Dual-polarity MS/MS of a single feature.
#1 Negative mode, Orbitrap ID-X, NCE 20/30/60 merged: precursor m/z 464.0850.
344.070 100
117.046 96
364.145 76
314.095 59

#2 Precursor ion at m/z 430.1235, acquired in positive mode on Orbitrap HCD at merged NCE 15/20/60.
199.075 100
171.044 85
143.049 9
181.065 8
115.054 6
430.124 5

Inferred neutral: 429.1156 from 464.0850 as [M+Cl]-; 429.1162 from 430.1235 as [M+H]+
FORMULA	C21H20FN3O4S
FRAGMENTS	from the [M+H]+ precursor, 199.075 C13H11O2+, 181.065 C13H9O+, 171.044 C11H7O2+, 143.049 C10H7O+, 115.054 C9H7+
SMILES	CCOc1ccc2ccccc2c1C(=O)Nc1cc2c(cc1F)N(C)S(=O)(=O)N2C
